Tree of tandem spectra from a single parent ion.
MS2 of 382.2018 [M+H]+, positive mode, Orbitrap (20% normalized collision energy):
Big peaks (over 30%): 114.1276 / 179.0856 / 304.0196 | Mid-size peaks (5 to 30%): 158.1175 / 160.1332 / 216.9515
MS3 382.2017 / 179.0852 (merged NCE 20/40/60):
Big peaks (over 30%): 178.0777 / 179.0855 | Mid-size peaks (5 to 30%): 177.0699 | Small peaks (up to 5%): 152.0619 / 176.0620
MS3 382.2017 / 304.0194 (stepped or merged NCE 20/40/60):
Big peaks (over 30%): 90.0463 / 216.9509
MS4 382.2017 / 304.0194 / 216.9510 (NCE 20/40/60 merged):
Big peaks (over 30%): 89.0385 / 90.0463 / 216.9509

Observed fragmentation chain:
C23H28NO4+, minus C9H17NO4 gives C14H11+
formula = C23H27NO4
smiles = C(CCC)CCC(NC(=O)OCC1c2ccccc2-c2ccccc21)C(=O)O
